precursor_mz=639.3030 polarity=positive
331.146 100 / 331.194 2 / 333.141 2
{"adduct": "[2M+Na]+", "formula": "C16H24N2O2S", "precursor_ion": "C32H48N4NaO4S2+", "instrument": "Bruker timsTOF Pro 2", "collision_energy": "20 eV", "ccs": "246.7"}
